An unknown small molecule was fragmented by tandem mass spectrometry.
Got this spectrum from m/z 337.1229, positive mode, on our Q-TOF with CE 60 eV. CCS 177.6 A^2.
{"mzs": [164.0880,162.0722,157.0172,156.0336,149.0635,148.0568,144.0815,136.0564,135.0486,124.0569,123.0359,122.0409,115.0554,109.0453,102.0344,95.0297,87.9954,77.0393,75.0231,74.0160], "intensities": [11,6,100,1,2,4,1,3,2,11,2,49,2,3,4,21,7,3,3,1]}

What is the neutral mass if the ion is [M+H]+? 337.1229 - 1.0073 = 336.1156 Da.
Taking C16H18ClFN4O from the 77 candidates at 10 ppm (+0.9 ppm error, RDBE 9).
Top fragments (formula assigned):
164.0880 C10H11FN+, loss of C6H8ClN3O
157.0172 C6H6ClN2O+, loss of C10H13FN2
124.0569 C7H7FN+, loss of C9H12ClN3O
122.0409 C7H5FN+, loss of C9H14ClN3O
95.0297 C6H4F+, loss of C10H15ClN4O
In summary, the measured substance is Cc1c(Cl)c(C(=O)NC2CCN(c3ccccc3F)C2)nn1C, of composition C16H18ClFN4O.
This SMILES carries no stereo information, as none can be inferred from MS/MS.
